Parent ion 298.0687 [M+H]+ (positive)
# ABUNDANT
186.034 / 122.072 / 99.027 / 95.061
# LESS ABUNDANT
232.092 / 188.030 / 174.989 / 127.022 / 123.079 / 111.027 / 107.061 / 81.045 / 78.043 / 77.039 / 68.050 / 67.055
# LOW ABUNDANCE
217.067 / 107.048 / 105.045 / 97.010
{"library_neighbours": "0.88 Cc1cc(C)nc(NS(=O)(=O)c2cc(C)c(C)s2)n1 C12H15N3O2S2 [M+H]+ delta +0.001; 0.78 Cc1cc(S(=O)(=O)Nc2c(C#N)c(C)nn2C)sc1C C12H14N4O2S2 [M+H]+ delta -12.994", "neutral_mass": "297.0606", "formula": "C12H15N3O2S2", "fragments": "186.034 C6H8N3O2S+; 174.989 C6H7O2S2+; 122.072 C6H8N3+; 111.027 C6H7S+; 107.061 C6H7N2+; 105.045 C6H5N2+; 99.027 C5H7S+; 95.061 C5H7N2+", "smiles": "Cc1cc(C)nc(NS(=O)(=O)c2ccc(CC)s2)n1", "name": "N-(4,6-dimethylpyrimidin-2-yl)-5-ethylthiophene-2-sulfonamide", "instrument": "Bruker timsTOF Pro 2", "collision_energy": "40 eV", "ccs": "165.3"}
